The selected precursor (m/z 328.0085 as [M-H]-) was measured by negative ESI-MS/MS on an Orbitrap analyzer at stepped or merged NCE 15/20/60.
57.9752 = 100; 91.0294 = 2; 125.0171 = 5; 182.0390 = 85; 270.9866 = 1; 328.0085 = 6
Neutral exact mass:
329.0156
MolecularFormula:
C13H13Cl2N3OS
Major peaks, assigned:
182.0390 C7H8N3OS-, 57.9752 CNS-
Structure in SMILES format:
CNC(=O)C1=C(C)NC(=S)NC1c1ccc(Cl)cc1Cl
